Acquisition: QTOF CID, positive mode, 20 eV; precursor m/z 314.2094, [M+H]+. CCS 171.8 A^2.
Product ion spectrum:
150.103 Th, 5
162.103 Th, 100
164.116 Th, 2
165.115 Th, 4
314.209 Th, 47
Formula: C16H23N7
Smiles: Cc1nc2n(n1)CC(NCc1cnc(N3CCCC3)nc1)CC2
